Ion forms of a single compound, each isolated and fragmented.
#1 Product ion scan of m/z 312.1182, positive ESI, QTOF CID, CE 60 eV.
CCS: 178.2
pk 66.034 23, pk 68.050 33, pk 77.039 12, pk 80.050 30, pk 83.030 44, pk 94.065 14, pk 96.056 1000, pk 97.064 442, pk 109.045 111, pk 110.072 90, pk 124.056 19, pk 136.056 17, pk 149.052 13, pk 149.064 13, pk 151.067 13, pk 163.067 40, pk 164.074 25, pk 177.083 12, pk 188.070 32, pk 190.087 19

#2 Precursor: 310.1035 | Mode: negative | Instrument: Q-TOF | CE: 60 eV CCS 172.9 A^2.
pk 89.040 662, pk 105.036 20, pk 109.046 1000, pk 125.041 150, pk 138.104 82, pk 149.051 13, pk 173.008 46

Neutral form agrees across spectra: 311.1109 from 312.1182 as [M+H]+, 311.1108 from 310.1035 as [M-H]-.
Formula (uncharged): C14H18FN3O2S
Annotated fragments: from the [M-H]- precursor, 173.008 C7H6FO2S-, 138.104 C7H12N3-, 109.046 C7H6F-, 89.040 C7H5-
Deduced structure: CCCCc1cc(NS(=O)(=O)c2cc(C)cc(F)c2)[nH]n1
Compound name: N-(3-butyl-1H-pyrazol-5-yl)-3-fluoro-5-methylbenzene-1-sulfonamide
